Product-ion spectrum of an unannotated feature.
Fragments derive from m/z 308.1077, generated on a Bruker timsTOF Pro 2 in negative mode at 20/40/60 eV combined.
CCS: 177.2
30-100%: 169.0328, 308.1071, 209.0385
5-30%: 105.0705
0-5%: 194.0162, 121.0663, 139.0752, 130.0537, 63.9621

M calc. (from [M-H]-): 308.1077 + 1.0073 = 309.1150 Da
Mass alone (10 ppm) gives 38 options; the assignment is C14H19N3O3S, error +0.9 ppm, RDBE 7.
Candidate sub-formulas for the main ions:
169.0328 C8H9O2S-, loss of C6H9N3O
105.0705 C8H9-, loss of C6H9N3O3S
The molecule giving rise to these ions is CCc1ccc(S(=O)(=O)Nc2noc(C(C)(C)C)n2)cc1 (C14H19N3O3S).
